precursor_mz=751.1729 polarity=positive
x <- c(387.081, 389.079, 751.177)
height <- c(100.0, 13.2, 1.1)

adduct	[2M+Na]+
neutral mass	364.0915
formula	C17H20N2O3S2
instrument	Bruker timsTOF Pro 2
collision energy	20 eV
ccs	259.9
